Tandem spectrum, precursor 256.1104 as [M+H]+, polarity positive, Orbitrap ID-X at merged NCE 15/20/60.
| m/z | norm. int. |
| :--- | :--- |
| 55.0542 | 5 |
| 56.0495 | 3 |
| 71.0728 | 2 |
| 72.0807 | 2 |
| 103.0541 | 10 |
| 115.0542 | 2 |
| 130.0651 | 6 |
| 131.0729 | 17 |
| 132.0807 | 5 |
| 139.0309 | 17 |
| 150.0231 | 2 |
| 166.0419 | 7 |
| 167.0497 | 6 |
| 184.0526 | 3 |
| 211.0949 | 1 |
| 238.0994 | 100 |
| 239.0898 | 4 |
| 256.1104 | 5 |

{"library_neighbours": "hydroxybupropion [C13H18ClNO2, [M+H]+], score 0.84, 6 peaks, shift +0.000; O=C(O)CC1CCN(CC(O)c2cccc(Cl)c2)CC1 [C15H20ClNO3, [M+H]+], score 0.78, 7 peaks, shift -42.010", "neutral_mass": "255.1026", "formula": "C13H18ClNO2", "precursor_ion": "C13H19ClNO2+", "groups": "alcohol, secondary amine, benzene ring, morpholine, aryl chloride", "name": "Radafaxine", "smiles": "CC1NC(C)(C)COC1(O)c1cccc(Cl)c1"}
